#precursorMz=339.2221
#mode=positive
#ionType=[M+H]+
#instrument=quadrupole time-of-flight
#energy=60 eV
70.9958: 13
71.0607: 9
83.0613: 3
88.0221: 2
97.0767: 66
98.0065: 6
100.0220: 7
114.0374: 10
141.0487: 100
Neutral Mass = 338.2140
Formula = C17H30N4OS
Groups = amide; secondary amine; aniline nitrogen; piperidine; thiazole
Smiles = CN(C)c1nc(CNC2CCN(C(=O)CC(C)(C)C)CC2)cs1
